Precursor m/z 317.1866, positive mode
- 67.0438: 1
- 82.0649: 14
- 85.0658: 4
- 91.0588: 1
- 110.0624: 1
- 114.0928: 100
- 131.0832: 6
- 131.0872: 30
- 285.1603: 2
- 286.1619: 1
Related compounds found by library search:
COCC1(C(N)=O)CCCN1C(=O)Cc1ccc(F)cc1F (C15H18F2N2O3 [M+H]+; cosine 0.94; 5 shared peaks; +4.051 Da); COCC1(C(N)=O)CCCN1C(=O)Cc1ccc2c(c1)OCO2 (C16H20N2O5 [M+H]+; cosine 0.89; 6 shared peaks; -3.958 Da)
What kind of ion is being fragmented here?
[M+H]+
Q: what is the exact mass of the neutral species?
316.1787
From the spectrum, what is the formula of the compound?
C18H24N2O3
Best-matching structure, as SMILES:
COCC1(C(N)=O)CCCN1C(=O)Cc1ccc2c(c1)CCC2
Instrument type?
Bruker timsTOF Pro 2
CE:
40 eV
Collision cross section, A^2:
175.0
